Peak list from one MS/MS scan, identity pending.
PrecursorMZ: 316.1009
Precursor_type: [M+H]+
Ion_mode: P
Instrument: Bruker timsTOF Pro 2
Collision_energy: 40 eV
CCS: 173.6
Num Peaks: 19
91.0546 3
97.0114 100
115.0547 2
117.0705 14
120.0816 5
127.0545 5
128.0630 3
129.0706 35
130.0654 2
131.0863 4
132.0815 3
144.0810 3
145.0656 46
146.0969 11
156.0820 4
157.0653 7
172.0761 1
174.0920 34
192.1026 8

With [M+H]+ as the ion type, we get M = 316.1009 - 1.0073 = 315.0936.
Candidate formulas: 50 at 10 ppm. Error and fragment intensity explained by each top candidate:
C14H18FNO4S -1.4 ppm, 100%
C12H12F3N5O2 -2.2 ppm, 100%
C17H17NO3S +2.3 ppm, 100%
C14H15F2NO5 +5.7 ppm, 100%
Candidates C17H17NO3S and C12H12F3N5O2 share identical fragment coverage; final call C17H17NO3S (+2.3 ppm, RDBE 10).
Main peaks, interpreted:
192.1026 C11H14NO2+, loss of C6H4OS
174.0920 C11H12NO+, loss of C6H6O2S
146.0969 C10H12N+, loss of C7H6O3S
145.0656 C10H9O+, loss of C7H9NO2S
129.0706 C10H9+, loss of C7H9NO3S
117.0705 C9H9+, loss of C8H9NO3S
97.0114 C5H5S+, loss of C12H13NO3
Fragmentation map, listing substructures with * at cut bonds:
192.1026 *N1CC(C(=O)O)C(c2ccccc2)C1
146.0969 *C1CN(*)CC1c1ccccc1
97.0114 *Cc1ccsc1
Hence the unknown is O=C(O)C1CN(C(=O)Cc2ccsc2)CC1c1ccccc1, corresponding to C17H17NO3S.
Stereoisomers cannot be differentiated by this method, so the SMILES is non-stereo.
